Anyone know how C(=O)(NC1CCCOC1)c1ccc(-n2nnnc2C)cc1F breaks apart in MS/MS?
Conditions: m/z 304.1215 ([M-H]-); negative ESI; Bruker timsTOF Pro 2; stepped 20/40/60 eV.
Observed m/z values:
intense (> 30 %) at m/z 129.046, 177.059.
moderate (5–30 %) at m/z 88.020, 114.022, 148.044, 149.051.
faint (≤ 5 %) at m/z 113.015, 114.035, 134.040, 304.122.
Ion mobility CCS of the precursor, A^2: 176.8
